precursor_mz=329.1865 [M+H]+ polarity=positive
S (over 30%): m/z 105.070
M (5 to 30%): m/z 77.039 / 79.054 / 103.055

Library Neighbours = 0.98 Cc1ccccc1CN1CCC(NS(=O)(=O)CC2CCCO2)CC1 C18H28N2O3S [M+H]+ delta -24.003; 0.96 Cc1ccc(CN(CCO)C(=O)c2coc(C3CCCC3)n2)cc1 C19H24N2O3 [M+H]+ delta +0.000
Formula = C19H24N2O3
Groups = amide, lactam, alcohol, benzene ring
Smiles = C1(C2(O)CN(C(=O)C3CC(=O)N(Cc4ccc(C)cc4)C3)C2)CC1
Instrument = Bruker timsTOF Pro 2
Collision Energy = 60 eV
Ccs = 184.1
